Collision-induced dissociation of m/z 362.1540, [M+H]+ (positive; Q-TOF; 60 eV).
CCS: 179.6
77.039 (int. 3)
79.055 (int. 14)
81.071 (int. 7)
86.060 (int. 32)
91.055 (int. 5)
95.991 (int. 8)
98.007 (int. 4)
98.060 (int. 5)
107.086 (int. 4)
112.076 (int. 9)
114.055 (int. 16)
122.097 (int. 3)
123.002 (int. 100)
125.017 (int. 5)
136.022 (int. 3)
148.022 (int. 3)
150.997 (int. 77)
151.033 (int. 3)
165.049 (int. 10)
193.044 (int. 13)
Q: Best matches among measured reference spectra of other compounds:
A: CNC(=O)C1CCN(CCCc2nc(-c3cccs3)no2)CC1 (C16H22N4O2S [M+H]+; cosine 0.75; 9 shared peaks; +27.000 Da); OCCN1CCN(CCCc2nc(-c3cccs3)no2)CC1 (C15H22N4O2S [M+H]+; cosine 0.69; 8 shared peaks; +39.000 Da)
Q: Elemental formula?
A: C18H23N3O3S
Q: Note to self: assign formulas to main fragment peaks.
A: 193.044 C9H9N2OS+, 165.049 C8H9N2S+, 150.997 C6H3N2OS+, 123.002 C5H3N2S+, 114.055 C5H8NO2+, 112.076 C6H10NO+, 86.060 C4H8NO+, 79.055 C6H7+
Q: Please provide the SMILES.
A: O=C(O)C1CC2CCCCC2N1CCCc1nc(-c2cccs2)no1
